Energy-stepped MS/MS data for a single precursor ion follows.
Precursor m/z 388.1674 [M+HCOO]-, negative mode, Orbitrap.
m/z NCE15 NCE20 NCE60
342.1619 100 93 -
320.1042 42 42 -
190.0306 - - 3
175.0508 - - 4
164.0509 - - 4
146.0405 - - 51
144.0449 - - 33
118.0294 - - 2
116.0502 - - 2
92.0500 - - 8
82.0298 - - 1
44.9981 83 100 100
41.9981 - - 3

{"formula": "C19H22FN3O2", "smiles": "O=C(NCC1CCN1C1CCOCC1)c1cc(F)c2ncccc2c1"}
